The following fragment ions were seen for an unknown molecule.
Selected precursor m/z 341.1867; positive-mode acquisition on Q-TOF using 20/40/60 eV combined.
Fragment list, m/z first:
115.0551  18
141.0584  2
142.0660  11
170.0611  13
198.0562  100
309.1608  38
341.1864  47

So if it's [M+H]+, the molecule itself is 341.1867 - 1.0073 = 340.1794 Da.
We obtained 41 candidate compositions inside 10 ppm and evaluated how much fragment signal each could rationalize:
C13H24N8OS +0.1 ppm, 93%
C11H26FN6O3P +1.8 ppm, 87%
C20H24N2O3 +2.1 ppm, 100%
The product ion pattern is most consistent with C20H24N2O3 (mass error +2.1 ppm, RDBE 10).
Reading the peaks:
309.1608 C19H21N2O2+, loss of methanol (CH4O)
198.0562 C12H8NO2+, loss of C8H17NO
170.0611 C11H8NO+, loss of C9H17NO2
142.0660 C10H8N+, loss of C10H17NO3
Possible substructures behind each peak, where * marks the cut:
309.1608 *CC1CCCCN(C(=O)c2ncccc2Oc2ccccc2)C1
198.0562 *C(=O)c1ncccc1Oc1ccccc1
170.0611 *c1ncccc1Oc1ccccc1
These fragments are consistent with 3-(methoxymethyl)-1-(3-phenoxypyridine-2-carbonyl)azepane, C20H24N2O3 (COCC1CCCCN(C(=O)c2ncccc2Oc2ccccc2)C1).
